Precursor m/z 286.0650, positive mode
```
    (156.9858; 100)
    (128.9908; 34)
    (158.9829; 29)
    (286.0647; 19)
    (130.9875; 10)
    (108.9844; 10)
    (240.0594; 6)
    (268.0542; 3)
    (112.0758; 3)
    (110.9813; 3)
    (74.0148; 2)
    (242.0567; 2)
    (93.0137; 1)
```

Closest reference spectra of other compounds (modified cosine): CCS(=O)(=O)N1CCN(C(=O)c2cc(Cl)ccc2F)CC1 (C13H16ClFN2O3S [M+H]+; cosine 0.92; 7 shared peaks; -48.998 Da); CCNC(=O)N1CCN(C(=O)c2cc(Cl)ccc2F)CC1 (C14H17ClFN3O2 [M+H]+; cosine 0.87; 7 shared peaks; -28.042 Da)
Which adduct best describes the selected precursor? [M+H]+
Neutral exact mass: 285.0568
Possible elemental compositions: C13H13ClFNO3 (+3.2 ppm), C13H16ClNO2S (-4.6 ppm), C16H9F2NO2 (-8.5 ppm); 41 CHNOPSFCl formulas within 10 ppm
What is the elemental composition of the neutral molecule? C13H13ClFNO3
What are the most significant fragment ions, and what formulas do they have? 156.9858 C7H3ClFO+; 128.9908 C6H3ClF+; 108.9844 C6H2Cl+
In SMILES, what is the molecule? O=C(O)C1CCN(C(=O)c2ccc(Cl)cc2F)CC1
Which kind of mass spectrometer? Bruker timsTOF Pro 2
Which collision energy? stepped 20/40/60 eV
CCS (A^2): 161.1
